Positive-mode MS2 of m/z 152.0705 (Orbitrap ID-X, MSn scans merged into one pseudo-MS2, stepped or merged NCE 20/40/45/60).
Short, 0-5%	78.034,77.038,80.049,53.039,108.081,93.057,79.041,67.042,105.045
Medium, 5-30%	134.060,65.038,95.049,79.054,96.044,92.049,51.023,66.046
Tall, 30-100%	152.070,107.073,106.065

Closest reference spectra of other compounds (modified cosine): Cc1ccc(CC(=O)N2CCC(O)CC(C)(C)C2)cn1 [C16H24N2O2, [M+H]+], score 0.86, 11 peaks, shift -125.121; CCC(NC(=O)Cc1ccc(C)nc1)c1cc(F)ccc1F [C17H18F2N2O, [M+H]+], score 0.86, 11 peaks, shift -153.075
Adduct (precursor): [M+H]+
Formula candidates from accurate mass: C8H9NO2 (-0.7 ppm), C3H10ClN5 (+5.0 ppm)
MolecularFormula: C8H9NO2
Precursor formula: C8H10NO2+
Structural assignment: Cc1ncccc1CC(=O)O
